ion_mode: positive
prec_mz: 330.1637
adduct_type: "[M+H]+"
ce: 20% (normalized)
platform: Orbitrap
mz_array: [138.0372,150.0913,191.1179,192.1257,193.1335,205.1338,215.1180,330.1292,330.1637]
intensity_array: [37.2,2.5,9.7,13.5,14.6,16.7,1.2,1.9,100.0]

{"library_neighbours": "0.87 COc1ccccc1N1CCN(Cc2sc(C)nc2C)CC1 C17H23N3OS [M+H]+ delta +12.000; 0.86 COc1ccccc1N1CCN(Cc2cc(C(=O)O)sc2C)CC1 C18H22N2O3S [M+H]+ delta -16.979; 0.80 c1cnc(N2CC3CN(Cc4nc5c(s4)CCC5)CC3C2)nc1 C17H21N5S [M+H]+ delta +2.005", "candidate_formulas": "C18H23N3OS (+0.7 ppm), C15H21F2N3O3 (+4.0 ppm), C8H24FN9S2 (-4.8 ppm); 21 CHNOPSFCl formulas within 5 ppm", "formula": "C18H23N3OS", "rdbe": "9", "smiles": "C1CN(Cc2nc3c(s2)CCC3)CCN1c1ccccc1OC"}
